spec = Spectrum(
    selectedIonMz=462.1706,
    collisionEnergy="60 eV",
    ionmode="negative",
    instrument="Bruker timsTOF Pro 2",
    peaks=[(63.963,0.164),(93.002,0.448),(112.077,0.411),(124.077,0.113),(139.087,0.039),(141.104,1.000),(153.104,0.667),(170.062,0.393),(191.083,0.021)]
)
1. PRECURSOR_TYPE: [M+HCOO]-
2. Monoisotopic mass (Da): 417.1722
3. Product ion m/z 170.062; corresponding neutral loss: C11H20N2O5S
4. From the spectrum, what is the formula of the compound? C21H27N3O4S
5. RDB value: 10
6. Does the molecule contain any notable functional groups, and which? amide, sulfonamide, benzene ring, piperidine
7. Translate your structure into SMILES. CCS(=O)(=O)N1CCC(NC(=O)CCNC(=O)c2ccc3ccccc3c2)CC1
8. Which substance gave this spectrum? N-[1-(ethanesulfonyl)piperidin-4-yl]-3-[(naphthalen-2-yl)formamido]propanamide
